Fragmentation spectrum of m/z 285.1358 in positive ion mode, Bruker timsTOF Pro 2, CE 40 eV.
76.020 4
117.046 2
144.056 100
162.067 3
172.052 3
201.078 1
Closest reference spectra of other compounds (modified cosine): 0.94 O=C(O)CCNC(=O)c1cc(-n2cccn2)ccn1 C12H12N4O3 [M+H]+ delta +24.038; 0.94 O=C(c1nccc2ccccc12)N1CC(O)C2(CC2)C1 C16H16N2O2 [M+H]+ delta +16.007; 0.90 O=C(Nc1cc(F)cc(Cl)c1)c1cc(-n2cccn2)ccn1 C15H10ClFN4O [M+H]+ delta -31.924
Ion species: [M+H]+
Formula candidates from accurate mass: C9H22Cl2N6 (+0.8 ppm), C15H16N4O2 (+4.2 ppm), C7H21ClN8S (-4.6 ppm), C12H20N4O2S (-7.6 ppm); 28 CHNOPSFCl formulas within 10 ppm
Candidate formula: C15H16N4O2
Precursor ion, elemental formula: C15H17N4O2+
Main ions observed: 172.052 C9H6N3O+; 144.056 C8H6N3+; 76.020 C5H2N+
Unsaturation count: 10
Does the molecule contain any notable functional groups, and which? amide; alcohol; pyridine; pyrrolidine; pyrazole
Assigned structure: O=C(c1cc(-n2cccn2)ccn1)N1CC(O)C2(CC2)C1
